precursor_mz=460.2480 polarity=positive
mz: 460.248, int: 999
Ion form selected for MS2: [M+H]+. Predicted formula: C29H33NO4. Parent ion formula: C29H34NO4+. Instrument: Orbitrap ID-X. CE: NCE 20.
